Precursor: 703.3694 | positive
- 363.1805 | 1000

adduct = [2M+Na]+
formula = C19H24N4O2
precursor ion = C38H48N8NaO4+
instrument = Bruker timsTOF Pro 2
collision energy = 20 eV
ccs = 256.2
